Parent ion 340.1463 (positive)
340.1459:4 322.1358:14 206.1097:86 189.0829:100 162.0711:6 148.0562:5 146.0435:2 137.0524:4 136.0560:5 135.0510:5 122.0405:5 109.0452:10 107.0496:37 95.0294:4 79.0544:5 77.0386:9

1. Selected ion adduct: [M+H]+
2. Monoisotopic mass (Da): 339.1383
3. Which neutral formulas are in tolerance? C19H18FN3O2 (+2.1 ppm), C11H22FN5O4S (+4.0 ppm), C14H27ClNO4P (+7.1 ppm), C10H21F4N3O5 (-8.0 ppm); 52 CHNOPSFCl formulas within 10 ppm
4. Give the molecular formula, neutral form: C19H18FN3O2
5. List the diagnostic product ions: 109.0452 = fluorobenzyl; 77.0386 = phenyl
6. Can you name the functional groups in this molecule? amide, phenol, benzene ring, pyrazole, aryl fluoride
7. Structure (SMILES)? O=C(Cc1ccccc1O)NCCc1ccn(-c2ccc(F)cc2)n1
8. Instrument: Bruker timsTOF Pro 2
9. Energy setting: 20/40/60 eV combined
10. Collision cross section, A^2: 179.4
